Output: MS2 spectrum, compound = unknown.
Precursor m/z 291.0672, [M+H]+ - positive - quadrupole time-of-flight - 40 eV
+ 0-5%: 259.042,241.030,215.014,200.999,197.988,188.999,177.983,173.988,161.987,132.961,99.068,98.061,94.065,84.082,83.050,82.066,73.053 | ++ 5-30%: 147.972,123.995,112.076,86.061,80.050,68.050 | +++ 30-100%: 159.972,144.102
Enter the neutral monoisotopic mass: 290.0589. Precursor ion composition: C12H17Cl2N2O2+. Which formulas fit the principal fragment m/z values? 159.972 C6H4Cl2N+, 144.102 C7H14NO2+, 123.995 C6H3ClN+, 86.061 C4H8NO+, 80.050 C5H6N+. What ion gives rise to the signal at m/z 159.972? C6H4Cl2N+. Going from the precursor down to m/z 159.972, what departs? C6H13NO2. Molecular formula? C12H16Cl2N2O2. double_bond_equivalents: 5. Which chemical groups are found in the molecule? alcohol, methoxy, tertiary amine, pyridine, pyrrolidine, aryl chloride. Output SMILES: COC1CC(CO)N(Cc2ncc(Cl)cc2Cl)C1. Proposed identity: [(2S,4R)-1-[(3,5-dichloropyridin-2-yl)methyl]-4-methoxypyrrolidin-2-yl]methanol.
